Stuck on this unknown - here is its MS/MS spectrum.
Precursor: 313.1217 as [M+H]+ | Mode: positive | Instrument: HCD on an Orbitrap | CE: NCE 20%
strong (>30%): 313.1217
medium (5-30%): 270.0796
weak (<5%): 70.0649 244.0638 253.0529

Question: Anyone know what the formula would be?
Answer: C17H17ClN4
Question: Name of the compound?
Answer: N-Desmethylclozapine
Question: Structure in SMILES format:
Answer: c1cccc2c1C(N1CCNCC1)=Nc1cc(Cl)ccc1N2
